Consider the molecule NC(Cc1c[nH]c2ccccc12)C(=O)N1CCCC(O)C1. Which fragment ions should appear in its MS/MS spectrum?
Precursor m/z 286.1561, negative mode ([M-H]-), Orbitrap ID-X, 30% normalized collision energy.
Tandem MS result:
```text
41.9980 171 CNO-
72.0085 190
74.0242 225
87.0558 471 C3H7N2O-
96.0449 66 C5H6NO-
98.0606 113 C5H8NO-
129.0578 111 C9H7N-
130.0657 446 C9H8N-
137.0715 294 C7H9N2O-
139.0871 410 C7H11N2O-
157.0977 596 C7H13N2O2-
286.1561 1000 C16H20N3O2-
```
